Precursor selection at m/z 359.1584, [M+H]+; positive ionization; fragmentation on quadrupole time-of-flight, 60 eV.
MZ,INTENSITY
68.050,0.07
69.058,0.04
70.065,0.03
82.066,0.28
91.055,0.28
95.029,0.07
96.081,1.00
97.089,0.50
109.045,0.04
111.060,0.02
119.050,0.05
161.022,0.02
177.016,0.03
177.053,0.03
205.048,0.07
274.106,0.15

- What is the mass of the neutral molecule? 358.1504
- Give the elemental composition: C17H21F3N2O3
- Can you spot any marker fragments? 70.065 = pyrrolinium (proline/pyrrolidine immonium)
- Putative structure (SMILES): O=C(NC1CC1)C1CCCN1CCOc1ccc(OC(F)(F)F)cc1
